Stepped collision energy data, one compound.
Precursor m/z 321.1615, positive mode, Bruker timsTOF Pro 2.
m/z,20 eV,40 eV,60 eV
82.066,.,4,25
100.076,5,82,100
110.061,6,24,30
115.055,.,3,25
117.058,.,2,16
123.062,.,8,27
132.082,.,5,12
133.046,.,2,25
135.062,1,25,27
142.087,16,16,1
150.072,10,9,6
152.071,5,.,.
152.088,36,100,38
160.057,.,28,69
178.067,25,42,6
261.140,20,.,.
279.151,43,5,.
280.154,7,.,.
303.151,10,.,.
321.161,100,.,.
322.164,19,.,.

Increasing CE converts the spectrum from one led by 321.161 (C17H22FN2O3+) to one led by 100.076 (C5H10NO+).
{"adduct": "[M+H]+", "formula": "C17H21FN2O3", "smiles": "CC(=O)N1CCCC(O)(C(=O)N2CCc3cc(F)ccc3C2)C1"}
